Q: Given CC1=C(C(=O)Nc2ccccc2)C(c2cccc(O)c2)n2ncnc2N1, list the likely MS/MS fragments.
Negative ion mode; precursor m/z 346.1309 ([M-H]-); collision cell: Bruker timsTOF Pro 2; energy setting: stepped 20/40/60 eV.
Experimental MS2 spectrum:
1) 83.0371|13 C2H3N4-
2) 133.0523|6 C6H5N4-
3) 143.0505|25 C10H7O-
4) 227.0945|9 C12H11N4O-
5) 247.0648|3
6) 253.0738|5 C13H9N4O2-
7) 262.0879|100 C17H12NO2-
8) 346.1322|8 C19H16N5O2-
Ion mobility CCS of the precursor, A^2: 184.4
